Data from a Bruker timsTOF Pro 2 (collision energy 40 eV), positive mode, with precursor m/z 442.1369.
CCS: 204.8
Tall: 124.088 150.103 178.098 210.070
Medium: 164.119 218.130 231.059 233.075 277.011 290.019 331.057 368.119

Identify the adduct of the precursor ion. [M+H]+. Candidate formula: C21H23N5O2S2. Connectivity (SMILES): C=CCn1c(SC2CCN(c3cc(C)nn3C)C2=O)nc2sc3c(c2c1=O)CCC3.
